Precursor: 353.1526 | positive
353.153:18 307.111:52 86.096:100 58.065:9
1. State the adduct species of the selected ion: [M+H]+
2. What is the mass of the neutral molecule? 352.1457
3. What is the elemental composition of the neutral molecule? C17H24N2O4S
4. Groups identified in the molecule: ester, amide, ketone, tertiary amine, thiophene
5. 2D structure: CCOC(=O)c1c(NC(=O)CN(CC)CC)sc2c1CCCC2=O
6. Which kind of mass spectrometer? Orbitrap ID-X, MSn scans merged into one pseudo-MS2
7. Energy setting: merged NCE 20/30/40/60
